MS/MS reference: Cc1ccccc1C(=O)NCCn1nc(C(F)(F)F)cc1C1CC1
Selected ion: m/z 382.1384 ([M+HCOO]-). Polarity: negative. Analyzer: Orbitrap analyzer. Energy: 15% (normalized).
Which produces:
{44.9976, 100}
{61.9877, 4}
{175.0481, 19} C7H6F3N2-
{336.1319, 92} C17H17F3N3O-
